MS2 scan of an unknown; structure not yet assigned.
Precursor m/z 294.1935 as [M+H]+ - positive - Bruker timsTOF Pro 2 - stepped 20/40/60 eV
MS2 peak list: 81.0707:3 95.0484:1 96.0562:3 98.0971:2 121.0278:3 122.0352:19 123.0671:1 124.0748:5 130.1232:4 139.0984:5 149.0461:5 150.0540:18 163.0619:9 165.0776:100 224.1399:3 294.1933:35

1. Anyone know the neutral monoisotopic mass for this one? 293.1852
2. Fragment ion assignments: 165.0776 C7H9N4O+; 163.0619 C7H7N4O+; 149.0461 C6H5N4O+; 139.0984 C6H11N4+; 122.0352 C5H4N3O+
3. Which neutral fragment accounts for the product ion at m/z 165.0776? C7H15NO
4. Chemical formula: C14H23N5O2
5. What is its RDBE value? 6
6. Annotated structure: COCC1(CNC(=O)Nc2cnc(N(C)C)nc2)CCC1
7. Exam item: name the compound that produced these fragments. 1-[2-(dimethylamino)pyrimidin-5-yl]-3-{[1-(methoxymethyl)cyclobutyl]methyl}urea
